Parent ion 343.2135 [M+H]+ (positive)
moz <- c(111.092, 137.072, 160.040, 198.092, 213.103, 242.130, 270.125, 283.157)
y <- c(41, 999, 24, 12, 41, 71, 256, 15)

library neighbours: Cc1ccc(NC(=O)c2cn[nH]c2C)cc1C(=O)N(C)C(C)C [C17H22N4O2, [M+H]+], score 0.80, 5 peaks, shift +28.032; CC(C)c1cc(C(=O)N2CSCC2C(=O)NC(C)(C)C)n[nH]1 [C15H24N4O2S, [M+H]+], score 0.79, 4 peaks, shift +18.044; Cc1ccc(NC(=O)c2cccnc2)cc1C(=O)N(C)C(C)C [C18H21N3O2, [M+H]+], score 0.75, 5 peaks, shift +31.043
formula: C19H26N4O2
fragments: 270.125 C15H16N3O2+; 242.130 C14H16N3O+; 213.103 C13H13N2O+; 137.072 C7H9N2O+; 111.092 C6H11N2+
smiles: Cc1ccc(NC(=O)c2c(C)nn(C)c2C)cc1C(=O)N(C)C(C)C
instrument: Bruker timsTOF Pro 2
collision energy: 40 eV
ccs: 189.0
